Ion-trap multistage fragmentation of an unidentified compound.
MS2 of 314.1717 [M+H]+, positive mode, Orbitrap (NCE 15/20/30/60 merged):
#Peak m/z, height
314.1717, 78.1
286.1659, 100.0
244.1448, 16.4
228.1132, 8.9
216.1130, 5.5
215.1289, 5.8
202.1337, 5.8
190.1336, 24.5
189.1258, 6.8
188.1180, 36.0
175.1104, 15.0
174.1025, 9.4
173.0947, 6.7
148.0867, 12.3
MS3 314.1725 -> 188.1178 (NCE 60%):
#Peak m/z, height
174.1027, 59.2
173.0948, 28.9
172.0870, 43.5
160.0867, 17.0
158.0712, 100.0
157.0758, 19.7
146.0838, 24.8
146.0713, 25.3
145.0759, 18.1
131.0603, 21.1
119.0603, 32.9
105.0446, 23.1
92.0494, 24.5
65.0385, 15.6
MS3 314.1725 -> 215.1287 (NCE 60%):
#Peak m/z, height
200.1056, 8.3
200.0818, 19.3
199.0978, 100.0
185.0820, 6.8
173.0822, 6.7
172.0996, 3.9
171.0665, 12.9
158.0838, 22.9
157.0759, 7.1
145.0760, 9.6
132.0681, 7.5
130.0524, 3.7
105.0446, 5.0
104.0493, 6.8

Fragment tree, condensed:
C15H20N7O+ -(C4H6N4O)-> C11H14N3+
FORMULA	C15H19N7O
SMILES	CC(C)c1nc2cc(NC(=O)CCn3cnnn3)ccc2n1C
